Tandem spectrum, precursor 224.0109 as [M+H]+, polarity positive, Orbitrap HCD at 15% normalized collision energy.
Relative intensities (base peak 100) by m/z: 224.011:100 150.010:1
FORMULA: C10H6ClNO3
SMILES: O=C(O)c1coc(-c2ccccc2Cl)n1
